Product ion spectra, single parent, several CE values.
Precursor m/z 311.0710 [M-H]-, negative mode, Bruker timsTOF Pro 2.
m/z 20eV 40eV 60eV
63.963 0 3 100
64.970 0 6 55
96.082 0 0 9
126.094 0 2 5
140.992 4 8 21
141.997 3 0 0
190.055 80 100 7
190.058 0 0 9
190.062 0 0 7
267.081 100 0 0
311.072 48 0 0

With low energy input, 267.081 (C12H15N2O3S-) is the prominent product ion; with high energy input, 63.963 (O2S-) is.
1. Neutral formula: C13H16N2O5S
2. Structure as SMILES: CC12COCC1CN(S(=O)(=O)c1ccc(C(=O)O)nc1)C2
